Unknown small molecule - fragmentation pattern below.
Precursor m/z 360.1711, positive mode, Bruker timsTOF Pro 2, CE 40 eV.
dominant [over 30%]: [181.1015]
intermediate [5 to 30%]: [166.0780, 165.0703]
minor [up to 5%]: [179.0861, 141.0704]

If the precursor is [M+H]+, then M = 360.1711 - 1.0073 = 359.1638 Da.
Taking C22H21N3O2 from the 66 candidates at 10 ppm (+1.2 ppm error, RDBE 14).
Interpretation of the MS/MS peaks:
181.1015 C14H13+, loss of C8H9N3O2
166.0780 C13H10+, loss of C9H12N3O2
165.0703 C13H9+, loss of C9H13N3O2
Verdict: Cc1cccc(-c2cccc(CNC(=O)c3cc(=O)[nH]c(C4CC4)n3)c2)c1 (formula C22H21N3O2).
